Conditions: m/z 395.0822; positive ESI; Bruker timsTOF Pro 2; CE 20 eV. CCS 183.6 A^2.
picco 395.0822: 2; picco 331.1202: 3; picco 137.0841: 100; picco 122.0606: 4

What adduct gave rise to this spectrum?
[M+H]+
Monoisotopic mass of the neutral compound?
394.0754
Formulas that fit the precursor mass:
C16H21ClFO6P (+0.2 ppm), C18H19ClN2O4S (-1.2 ppm), C16H16ClFN6OS (-7.5 ppm), C13H25ClFO6PS (-8.3 ppm), C21H15FN2O3S (-9.7 ppm); 214 CHNOPSFCl formulas within 10 ppm
Identify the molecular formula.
C18H19ClN2O4S
Substructure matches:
amide; methoxy; aniline nitrogen; sulfonamide; benzene ring; aryl chloride
Deduced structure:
N1(C(=O)c2cc(S(=O)(=O)N(C)c3ccccc3OC)ccc2Cl)CCC1
